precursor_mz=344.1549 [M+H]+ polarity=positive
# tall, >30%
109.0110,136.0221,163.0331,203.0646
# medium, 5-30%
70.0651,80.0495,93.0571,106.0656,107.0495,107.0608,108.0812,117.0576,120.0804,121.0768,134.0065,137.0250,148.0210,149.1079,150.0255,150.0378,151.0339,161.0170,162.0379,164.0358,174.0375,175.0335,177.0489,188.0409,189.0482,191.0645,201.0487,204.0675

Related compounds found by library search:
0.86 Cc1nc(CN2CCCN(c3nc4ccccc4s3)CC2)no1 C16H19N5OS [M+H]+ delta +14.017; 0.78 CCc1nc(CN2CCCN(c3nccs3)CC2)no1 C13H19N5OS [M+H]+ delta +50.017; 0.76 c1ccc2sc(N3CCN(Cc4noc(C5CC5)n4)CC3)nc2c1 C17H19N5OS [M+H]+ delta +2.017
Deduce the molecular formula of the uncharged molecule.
C17H21N5OS
Any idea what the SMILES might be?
CCc1nc(CN2CCCN(c3nc4ccccc4s3)CC2)no1
Which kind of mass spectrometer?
Bruker timsTOF Pro 2
Collision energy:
60 eV
CCS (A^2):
177.1
